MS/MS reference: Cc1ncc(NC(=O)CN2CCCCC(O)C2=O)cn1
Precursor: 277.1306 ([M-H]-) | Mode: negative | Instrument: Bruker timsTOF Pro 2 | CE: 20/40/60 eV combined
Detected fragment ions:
277.130, 100 [C13H17N4O3-]; 108.056, 76 [C5H6N3-]; 249.136, 35 [C12H17N4O2-]; 231.125, 25 [C12H15N4O-]; 81.045, 15 [C4H5N2-];
165.078, 14 [C7H9N4O-]; 259.120, 10 [C13H15N4O2-]; 148.052, 5 [C7H6N3O-]
Collision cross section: 187.8
